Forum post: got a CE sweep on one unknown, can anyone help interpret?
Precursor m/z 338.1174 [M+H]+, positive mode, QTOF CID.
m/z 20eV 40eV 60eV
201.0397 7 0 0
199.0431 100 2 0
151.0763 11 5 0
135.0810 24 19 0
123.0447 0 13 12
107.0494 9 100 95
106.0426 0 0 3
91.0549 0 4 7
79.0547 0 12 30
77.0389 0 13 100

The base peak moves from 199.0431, C9H11O3S+, at the lowest energy to 77.0389, C6H5+, at the highest.
Fragment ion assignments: 199.0431 C9H11O3S+; 135.0810 C9H11O+; 107.0494 C7H7O+; 79.0547 C6H7+; 77.0389 C6H5+. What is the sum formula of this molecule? C15H19N3O4S. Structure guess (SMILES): CCOc1ccc(S(=O)(=O)NCc2nc(C3CC3)no2)c(C)c1.
